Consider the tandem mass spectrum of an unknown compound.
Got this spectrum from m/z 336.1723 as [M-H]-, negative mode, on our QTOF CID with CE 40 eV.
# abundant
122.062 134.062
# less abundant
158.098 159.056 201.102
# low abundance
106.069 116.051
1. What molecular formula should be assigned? C20H23N3O2
2. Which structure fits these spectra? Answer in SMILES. CCCn1cc(C(=O)NCc2c(C)cc(C)[nH]c2=O)c2ccccc21
